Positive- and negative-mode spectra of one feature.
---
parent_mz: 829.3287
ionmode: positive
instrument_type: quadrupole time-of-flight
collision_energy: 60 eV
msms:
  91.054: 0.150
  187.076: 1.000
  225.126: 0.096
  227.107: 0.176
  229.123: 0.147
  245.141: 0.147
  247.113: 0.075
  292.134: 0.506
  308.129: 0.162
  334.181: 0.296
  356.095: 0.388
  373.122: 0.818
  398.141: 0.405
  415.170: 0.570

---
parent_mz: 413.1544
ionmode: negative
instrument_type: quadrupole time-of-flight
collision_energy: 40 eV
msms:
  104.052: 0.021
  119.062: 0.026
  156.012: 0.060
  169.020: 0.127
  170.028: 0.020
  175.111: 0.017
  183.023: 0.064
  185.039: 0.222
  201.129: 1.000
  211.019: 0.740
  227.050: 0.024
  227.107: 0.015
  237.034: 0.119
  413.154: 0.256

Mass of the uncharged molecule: 414.1607 from 829.3287 as [2M+H]+; 414.1617 from 413.1544 as [M-H]-.
FORMULA: C22H26N2O4S
FRAGMENTS: from the [M-H]- precursor, 237.034 C10H9N2O3S-, 201.129 C14H17O-, 185.039 C7H9N2O2S-, 183.023 C7H7N2O2S-, 169.020 C7H7NO2S-
SMILES: CC(C)c1ccc2c(c1)C1(CCO2)CC1C(=O)NCc1ccc(S(N)(=O)=O)cc1
